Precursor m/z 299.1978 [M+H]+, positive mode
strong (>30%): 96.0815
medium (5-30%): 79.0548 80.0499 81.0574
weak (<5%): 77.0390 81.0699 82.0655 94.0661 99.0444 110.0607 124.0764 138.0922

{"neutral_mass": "298.1893", "formula": "C15H26N2O4", "precursor_ion": "C15H27N2O4+", "rdbe": "4", "groups": "amide, alcohol, piperidine", "smiles": "CCOC1CC(C(=O)N2CCCC(O)(CC(=O)NC)C2)C1", "instrument": "Bruker timsTOF Pro 2", "collision_energy": "60 eV"}
